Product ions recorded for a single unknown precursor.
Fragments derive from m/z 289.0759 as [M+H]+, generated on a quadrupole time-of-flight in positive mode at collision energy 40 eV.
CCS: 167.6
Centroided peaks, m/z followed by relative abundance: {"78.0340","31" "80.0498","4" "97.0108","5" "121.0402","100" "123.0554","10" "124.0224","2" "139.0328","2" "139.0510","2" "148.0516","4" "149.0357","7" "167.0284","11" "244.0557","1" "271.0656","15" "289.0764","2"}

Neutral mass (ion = [M+H]+): 289.0759 - 1.0073 = 288.0686 Da.
Formula: C13H12N4O2S, +1.8 ppm, RDBE 10 (one of 48 candidates at 10 ppm).
Assign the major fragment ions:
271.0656 C13H11N4OS+, loss of water (H2O)
167.0284 C7H7N2OS+, loss of C6H6N2O
149.0357 C7H5N2O2+, loss of C6H8N2S
148.0516 C7H6N3O+, loss of C6H7NOS
123.0554 C6H7N2O+, loss of C7H6N2OS
121.0402 C6H5N2O+, loss of C7H8N2OS
80.0498 C5H6N+, loss of C8H7N3O2S
78.0340 C5H4N+, loss of C8H9N3O2S
Suggested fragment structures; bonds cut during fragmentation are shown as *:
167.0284 *C(=O)Nc1nc2c(s1)CCC2
149.0357 *C(=O)c1ccc(C(N)=O)cn1
123.0554 *c1ccc(C(N)=O)cn1
121.0402 *c1ccc(C(N)=O)cn1
The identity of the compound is NC(=O)c1ccc(C(=O)Nc2nc3c(s2)CCC3)nc1, formula C13H12N4O2S.
